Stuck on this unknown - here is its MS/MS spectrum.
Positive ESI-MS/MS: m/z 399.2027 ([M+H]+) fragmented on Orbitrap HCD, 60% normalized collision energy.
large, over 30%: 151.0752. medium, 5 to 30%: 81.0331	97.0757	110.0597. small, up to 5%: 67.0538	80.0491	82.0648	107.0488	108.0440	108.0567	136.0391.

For [M+H]+ the neutral molecule weighs 399.2027 - 1.0073 = 398.1954.
The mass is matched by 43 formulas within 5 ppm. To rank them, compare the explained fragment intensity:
C21H26N4O4 0.0 ppm, 100%
C14H26N10O2S -1.7 ppm, 100%
C16H27ClN8O2 +2.2 ppm, 100%
C15H27N8O3P +2.6 ppm, 100%
C18H27FN4O5 -2.8 ppm, 100%
Result: C21H26N4O4 (0.0 ppm, RDBE 11). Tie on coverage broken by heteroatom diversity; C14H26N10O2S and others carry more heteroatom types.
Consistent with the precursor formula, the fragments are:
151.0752 C9H11O2+, loss of C12H16N4O2
136.0391 C7H6NO2+, loss of C14H21N3O2
110.0597 C6H8NO+, loss of C15H19N3O3
108.0440 C6H6NO+, loss of C15H21N3O3
97.0757 C5H9N2+, loss of C16H18N2O4
82.0648 C5H8N+, loss of C16H19N3O4
81.0331 C5H5O+, loss of C16H22N4O3
Final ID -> COc1ccc(CNC(=O)NCC(c2ccco2)n2nc(C)cc2C)cc1OC | C21H26N4O4
